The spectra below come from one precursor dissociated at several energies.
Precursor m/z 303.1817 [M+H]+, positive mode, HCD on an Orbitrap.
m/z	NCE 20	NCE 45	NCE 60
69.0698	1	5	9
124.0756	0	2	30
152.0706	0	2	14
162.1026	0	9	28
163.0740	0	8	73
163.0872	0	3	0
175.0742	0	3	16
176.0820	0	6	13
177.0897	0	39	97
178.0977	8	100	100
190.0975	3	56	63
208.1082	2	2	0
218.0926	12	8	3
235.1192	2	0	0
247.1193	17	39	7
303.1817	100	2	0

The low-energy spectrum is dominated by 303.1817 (C16H23N4O2+), the high-energy spectrum by 178.0977 (C9H12N3O+).
Question: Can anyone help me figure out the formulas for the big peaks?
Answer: 247.1193 C12H15N4O2+, 218.0926 C11H12N3O2+, 190.0975 C10H12N3O+, 178.0977 C9H12N3O+, 177.0897 C9H11N3O+, 176.0820 C9H10N3O+, 163.0740 C8H9N3O+, 162.1026 C9H12N3+
Question: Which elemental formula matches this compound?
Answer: C16H22N4O2
Question: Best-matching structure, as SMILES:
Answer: Cc1cc(C)c2c(OCC(=O)N3CCC3(C)C)nn(C)c2n1
